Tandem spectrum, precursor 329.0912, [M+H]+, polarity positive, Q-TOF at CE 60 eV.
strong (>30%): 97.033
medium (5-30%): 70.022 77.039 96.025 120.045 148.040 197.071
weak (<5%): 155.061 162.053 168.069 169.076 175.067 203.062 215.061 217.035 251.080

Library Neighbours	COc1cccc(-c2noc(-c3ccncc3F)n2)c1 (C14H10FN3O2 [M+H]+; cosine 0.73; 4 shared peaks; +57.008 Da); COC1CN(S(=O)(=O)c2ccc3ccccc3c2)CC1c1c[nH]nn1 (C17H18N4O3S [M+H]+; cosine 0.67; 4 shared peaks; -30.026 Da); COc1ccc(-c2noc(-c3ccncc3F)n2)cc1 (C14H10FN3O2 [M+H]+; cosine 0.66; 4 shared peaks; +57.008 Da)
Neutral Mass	328.0835
Candidate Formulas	C15H12F4N2O2 (+1.3 ppm), C13H23ClFO2PS (+3.1 ppm), C13H12N8OS (-4.7 ppm); 83 CHNOPSFCl formulas within 10 ppm
Formula	C15H12F4N2O2
Fragments	197.071 C12H9N2O+; 148.040 C8H6NO2+; 97.033 C5H4FN+; 96.025 C5H3FN+
Smiles	COc1ccccc1N(CC(F)(F)F)C(=O)c1ccncc1F
